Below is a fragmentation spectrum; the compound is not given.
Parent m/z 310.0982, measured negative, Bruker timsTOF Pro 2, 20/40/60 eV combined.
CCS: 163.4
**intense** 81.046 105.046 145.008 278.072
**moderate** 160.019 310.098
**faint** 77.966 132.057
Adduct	[M-H]-
Neutral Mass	311.1052
Fragments	278.072 C11H12N5O2S-, 145.008 C4H5N2O2S-, 105.046 C6H5N2-
Formula	C12H17N5O3S
Rdbe	7
Smiles	COC1CC(c2ncc[nH]2)N(S(=O)(=O)c2cn(C)cn2)C1
